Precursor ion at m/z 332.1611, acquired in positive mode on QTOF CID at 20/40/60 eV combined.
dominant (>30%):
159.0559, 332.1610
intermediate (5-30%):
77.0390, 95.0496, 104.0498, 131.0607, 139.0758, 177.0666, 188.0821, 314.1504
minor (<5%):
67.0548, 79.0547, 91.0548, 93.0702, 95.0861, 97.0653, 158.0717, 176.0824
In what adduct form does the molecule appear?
[M+H]+
What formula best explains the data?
C17H21N3O4
Structure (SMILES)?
Cc1ccn2cc(C(=O)NCC(C(=O)O)C3CCOCC3)nc2c1
